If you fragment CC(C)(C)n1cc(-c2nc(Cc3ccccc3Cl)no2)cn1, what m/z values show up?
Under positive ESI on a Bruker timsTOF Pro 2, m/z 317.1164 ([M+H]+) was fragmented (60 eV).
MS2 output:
mz,intensity,formula
132.069,35,C8H8N2+
131.061,6,C8H7N2+
125.016,99,C7H6Cl+
105.058,2,C7H7N+
104.050,3,C7H6N+
99.000,11,
95.024,100,
89.039,26,C7H5+
